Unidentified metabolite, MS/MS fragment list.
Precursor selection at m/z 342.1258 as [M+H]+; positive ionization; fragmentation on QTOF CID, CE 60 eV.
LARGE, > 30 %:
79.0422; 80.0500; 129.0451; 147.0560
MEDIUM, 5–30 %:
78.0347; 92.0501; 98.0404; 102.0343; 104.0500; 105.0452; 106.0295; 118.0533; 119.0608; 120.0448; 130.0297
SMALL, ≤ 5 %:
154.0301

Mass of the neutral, [M+H]+ basis: 342.1258 - 1.0073 = 341.1185 Da
Formula: C18H16FN3O3, +2.8 ppm, RDBE 12 (one of 65 candidates at 10 ppm).
MS2 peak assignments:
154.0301 C7H5FNO2+, loss of C11H12N2O
129.0451 C8H5N2+, loss of C10H12FNO3
120.0448 C7H6NO+, loss of C11H11FN2O2
119.0608 C7H7N2+, loss of C11H10FNO3
98.0404 C5H5FN+, loss of C13H12N2O3
80.0500 C5H6N+, loss of C13H11FN2O3
79.0422 C5H5N+, loss of C13H12FN2O3
The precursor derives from N-[5-fluoro-2-(propan-2-yloxy)phenyl]-5-(pyridin-3-yl)-1,2-oxazole-3-carboxamide (C18H16FN3O3), SMILES CC(C)Oc1ccc(F)cc1NC(=O)c1cc(-c2cccnc2)on1.
